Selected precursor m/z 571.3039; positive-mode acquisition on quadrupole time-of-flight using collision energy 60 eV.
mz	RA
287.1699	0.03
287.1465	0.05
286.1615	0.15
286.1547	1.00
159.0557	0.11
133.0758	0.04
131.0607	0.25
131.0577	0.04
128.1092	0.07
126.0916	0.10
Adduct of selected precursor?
[2M+H]+
Neutral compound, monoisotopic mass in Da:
285.1477
Give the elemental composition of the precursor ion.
C32H39N6O4+
Assigned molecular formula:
C16H19N3O2
Key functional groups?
amide, pyridine, morpholine
What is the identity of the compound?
1-[(4aR,7aS)-octahydrocyclopenta[b][1,4]oxazin-4-yl]-2-{1H-pyrrolo[2,3-b]pyridin-3-yl}ethan-1-one
Elucidated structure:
C12CCCC1OCCN2C(=O)Cc1c[nH]c2ncccc12
